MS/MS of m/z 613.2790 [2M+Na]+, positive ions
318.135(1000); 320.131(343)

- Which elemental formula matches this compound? C15H22ClN3O
- Instrument: Bruker timsTOF Pro 2
- Energy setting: 20 eV
- Collision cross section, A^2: 262.0
